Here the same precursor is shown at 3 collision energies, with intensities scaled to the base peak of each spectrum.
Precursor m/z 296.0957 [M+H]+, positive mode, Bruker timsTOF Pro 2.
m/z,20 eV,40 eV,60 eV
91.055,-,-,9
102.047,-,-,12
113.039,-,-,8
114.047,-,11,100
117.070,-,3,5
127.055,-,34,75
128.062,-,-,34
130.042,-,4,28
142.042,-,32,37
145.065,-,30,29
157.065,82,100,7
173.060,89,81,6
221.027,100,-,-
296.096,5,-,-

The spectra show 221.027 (C11H9O3S+) as the strongest signal at low energy, with 114.047 (C9H6+) taking its place at high energy.
Fragments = 221.027 C11H9O3S+; 157.065 C11H9O+; 145.065 C10H9O+; 142.042 C10H6O+; 128.062 C10H8+; 127.055 C10H7+; 114.047 C9H6+
Formula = C14H17NO4S
Smiles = COc1ccc(S(=O)(=O)NCC(C)O)c2ccccc12
Name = N-(2-hydroxypropyl)-4-methoxynaphthalene-1-sulfonamide
